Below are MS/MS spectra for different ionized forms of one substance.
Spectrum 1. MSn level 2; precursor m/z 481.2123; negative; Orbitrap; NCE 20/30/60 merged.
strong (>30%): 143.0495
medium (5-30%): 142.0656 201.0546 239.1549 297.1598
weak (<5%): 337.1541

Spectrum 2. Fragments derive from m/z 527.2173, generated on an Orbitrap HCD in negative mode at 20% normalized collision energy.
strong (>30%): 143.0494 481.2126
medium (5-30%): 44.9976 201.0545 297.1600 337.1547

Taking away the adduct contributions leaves 482.2196 from 481.2123 as [M-H]-, 482.2191 from 527.2173 as [M+HCOO]-.
Give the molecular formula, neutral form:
C30H30N2O4
Major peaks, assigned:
from the [M+HCOO]- precursor, 481.2126 C30H29N2O4-, 337.1547 C20H21N2O3-, 297.1600 C18H21N2O2-, 143.0494 C10H7O-
In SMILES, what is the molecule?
O=C(COc1ccc2ccccc2c1)NC1CCCCC1NC(=O)COc1ccc2ccccc2c1
